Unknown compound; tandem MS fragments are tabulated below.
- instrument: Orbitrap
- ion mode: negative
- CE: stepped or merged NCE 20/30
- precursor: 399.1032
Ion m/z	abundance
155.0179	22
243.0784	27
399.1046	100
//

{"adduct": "[M-H]-", "precursor_ion": "C20H19N2O5S-", "formula": "C20H20N2O5S", "rdbe": "12", "groups": "amide; sulfone; methoxy; benzene ring", "smiles": "o1cc(CCNC(=O)c2cccc(S(C)(=O)=O)c2)nc1-c1ccc(OC)cc1"}
